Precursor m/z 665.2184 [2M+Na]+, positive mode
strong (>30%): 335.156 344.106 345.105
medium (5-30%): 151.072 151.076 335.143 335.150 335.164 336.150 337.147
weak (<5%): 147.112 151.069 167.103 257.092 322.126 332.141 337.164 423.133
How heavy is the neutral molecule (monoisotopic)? 321.1147
State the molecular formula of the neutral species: C15H19N3O3S
Detected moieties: tertiary amine, nitrile, sulfonamide, benzene ring, morpholine, pyrrolidine
Putative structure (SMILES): Cc1cccc(S(=O)(=O)N2CC3OCCN(C)C3C2)c1C#N
Instrument: Bruker timsTOF Pro 2
Collision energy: 40 eV
